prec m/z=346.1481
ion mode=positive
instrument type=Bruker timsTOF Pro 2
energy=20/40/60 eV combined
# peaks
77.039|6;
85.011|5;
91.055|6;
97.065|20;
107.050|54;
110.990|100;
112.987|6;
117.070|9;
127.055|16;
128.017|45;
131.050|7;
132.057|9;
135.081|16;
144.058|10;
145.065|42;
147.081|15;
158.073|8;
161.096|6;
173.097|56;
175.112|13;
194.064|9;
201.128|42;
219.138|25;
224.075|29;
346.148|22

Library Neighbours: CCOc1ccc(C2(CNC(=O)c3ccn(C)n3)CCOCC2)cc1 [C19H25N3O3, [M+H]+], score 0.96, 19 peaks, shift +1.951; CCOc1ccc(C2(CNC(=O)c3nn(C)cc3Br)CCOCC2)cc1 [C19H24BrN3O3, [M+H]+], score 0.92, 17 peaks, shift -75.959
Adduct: [M+H]+
Candidate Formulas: C19H23NO3S (+2.8 ppm), C12H20FN7O2S (+7.2 ppm), C16H25ClFN3S (-9.7 ppm); 57 CHNOPSFCl formulas within 10 ppm
Formula: C19H23NO3S
Precursor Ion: C19H24NO3S+
Fragments: 173.097 C12H13O+; 145.065 C10H9O+; 128.017 C5H6NOS+; 110.990 C5H3OS+; 107.050 C7H7O+
Smiles: CCOc1ccc(C2(CNC(=O)c3cccs3)CCOCC2)cc1
